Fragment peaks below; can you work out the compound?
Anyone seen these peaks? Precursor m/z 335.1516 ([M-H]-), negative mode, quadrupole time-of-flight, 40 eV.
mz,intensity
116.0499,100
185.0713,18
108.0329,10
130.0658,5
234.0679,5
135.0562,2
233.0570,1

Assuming [M-H]-, subtracting the adduct gives 335.1516 + 1.0073 = 336.1589 Da for the neutral.
Mass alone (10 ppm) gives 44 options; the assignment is C19H20N4O2, error +0.7 ppm, RDBE 12.
Interpreting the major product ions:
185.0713 C11H9N2O-, loss of C8H10N2O
130.0658 C9H8N-, loss of C10H11N3O2
116.0499 C8H6N-, loss of C11H13N3O2
108.0329 C5H4N2O-, loss of C14H15N2O
Fragment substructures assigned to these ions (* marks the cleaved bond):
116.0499 *c1cc2ccccc2[nH]1
Identified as c1ccc(OC)c(N2CCN(C(=O)c3cc4ccccc4[nH]3)CC2)n1 (molecular formula C19H20N4O2).
